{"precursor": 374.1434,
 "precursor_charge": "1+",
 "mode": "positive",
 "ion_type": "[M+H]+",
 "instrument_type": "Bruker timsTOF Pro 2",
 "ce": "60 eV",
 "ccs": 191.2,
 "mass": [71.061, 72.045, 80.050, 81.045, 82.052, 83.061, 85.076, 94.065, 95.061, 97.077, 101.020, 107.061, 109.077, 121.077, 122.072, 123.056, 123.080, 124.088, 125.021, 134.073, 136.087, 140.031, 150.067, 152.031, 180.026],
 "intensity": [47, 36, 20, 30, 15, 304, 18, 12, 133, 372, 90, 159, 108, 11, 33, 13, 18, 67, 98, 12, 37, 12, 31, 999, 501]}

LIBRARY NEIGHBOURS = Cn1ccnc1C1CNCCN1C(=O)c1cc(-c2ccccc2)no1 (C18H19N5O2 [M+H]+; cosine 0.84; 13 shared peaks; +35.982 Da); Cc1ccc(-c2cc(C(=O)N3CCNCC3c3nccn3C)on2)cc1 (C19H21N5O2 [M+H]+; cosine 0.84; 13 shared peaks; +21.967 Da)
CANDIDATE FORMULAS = C12H22ClF6N3O (+1.5 ppm), C14H25F2NO6S (-2.5 ppm), C18H17F2N5O2 (+2.9 ppm), C18H26ClFNO2P (-3.3 ppm), C10H22ClF2N9S (-3.8 ppm); 88 CHNOPSFCl formulas within 10 ppm
FORMULA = C18H17F2N5O2
SMILES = c1c(-c2cc(F)ccc2F)noc1C(=O)N1CCNCC1c1nccn1C
